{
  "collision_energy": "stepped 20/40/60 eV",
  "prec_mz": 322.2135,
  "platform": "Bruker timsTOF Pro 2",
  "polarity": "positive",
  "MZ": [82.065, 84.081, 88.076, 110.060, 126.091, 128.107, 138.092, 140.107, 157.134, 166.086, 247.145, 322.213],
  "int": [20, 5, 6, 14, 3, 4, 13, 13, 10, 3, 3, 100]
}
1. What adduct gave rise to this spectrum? [M+H]+
2. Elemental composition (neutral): C17H27N3O3
3. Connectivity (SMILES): C1COC2CCN(C(=O)Cc3c(CC)noc3CC)CC2N1C
4. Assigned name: 2-(3,5-diethyl-1,2-oxazol-4-yl)-1-{4-methyl-octahydro-2H-pyrido[4,3-b][1,4]oxazin-6-yl}ethan-1-one
